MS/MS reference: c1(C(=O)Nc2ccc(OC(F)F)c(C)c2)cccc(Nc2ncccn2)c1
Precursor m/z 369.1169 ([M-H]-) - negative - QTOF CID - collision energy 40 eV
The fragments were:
[369.119, 31] [C19H15F2N4O2-]|[349.111, 12] [C19H14FN4O2-]|[329.106, 64] [C19H13N4O2-]|[319.119, 35] [C18H15N4O2-]|[318.113, 58] [C18H14N4O2-]|[301.111, 39]|[300.102, 4] [C18H12N4O-]|[274.099, 4] [C17H12N3O-]|[178.031, 9] [C9H5FNO2-]|[170.072, 15] [C10H8N3-]|[169.064, 15]|[158.025, 30] [C9H4NO2-]|[148.041, 100] [C8H6NO2-]|[130.029, 5] [C8H4NO-]|[120.046, 5] [C7H6NO-]|[102.034, 3] [C7H4N-]
CCS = 195.5
